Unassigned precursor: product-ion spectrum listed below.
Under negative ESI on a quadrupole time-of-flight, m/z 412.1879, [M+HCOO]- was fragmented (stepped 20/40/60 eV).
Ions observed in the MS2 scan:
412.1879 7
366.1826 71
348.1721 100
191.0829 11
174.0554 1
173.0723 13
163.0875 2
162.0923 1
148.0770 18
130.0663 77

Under [M+HCOO]-, neutral M equals 412.1879 - 44.9982 = 367.1897 Da.
Mass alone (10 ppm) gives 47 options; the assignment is C21H25N3O3, error +0.3 ppm, RDBE 11.
Fragment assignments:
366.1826 C21H24N3O3-, loss of formic acid from the adduct (CH2O2)
348.1721 C21H22N3O2-, loss of CH4O3
173.0723 C10H9N2O-, loss of C12H17NO4
148.0770 C9H10NO-, loss of C13H16N2O4
130.0663 C9H8N-, loss of C13H18N2O5
Substructure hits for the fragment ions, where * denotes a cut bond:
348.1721 *C1Cc2ccccc2C1NC(=O)NCCc1cccc(C(=O)N(C)C)c1
173.0723 *NC(=O)NC1c2ccccc2CC1*
130.0663 *NC1c2ccccc2CC1*
Answer: C21H25N3O3, CN(C)C(=O)c1cccc(CCNC(=O)NC2c3ccccc3CC2O)c1
